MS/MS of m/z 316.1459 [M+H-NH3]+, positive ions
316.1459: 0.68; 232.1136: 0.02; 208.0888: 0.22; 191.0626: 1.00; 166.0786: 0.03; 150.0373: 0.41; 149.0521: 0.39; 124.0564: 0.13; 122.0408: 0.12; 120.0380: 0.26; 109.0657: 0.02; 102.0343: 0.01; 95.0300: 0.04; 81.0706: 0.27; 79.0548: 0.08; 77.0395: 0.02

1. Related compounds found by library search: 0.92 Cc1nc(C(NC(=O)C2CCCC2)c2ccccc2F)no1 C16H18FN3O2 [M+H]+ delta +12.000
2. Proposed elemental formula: C17H21FN4O2
3. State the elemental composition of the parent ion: C17H19FN3O2+
4. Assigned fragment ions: 208.0888 C10H11FN3O+; 191.0626 C10H8FN2O+; 150.0373 C8H5FNO+; 149.0521 C8H6FN2+; 124.0564 C7H7FN+; 122.0408 C7H5FN+; 95.0300 C6H4F+; 81.0706 C6H9+
5. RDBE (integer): 9
6. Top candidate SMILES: Cc1nc(C(NC(=O)C2CCCC(N)C2)c2ccccc2F)no1
7. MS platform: Bruker timsTOF Pro 2
8. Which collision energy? stepped 20/40/60 eV
9. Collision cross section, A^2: 171.2
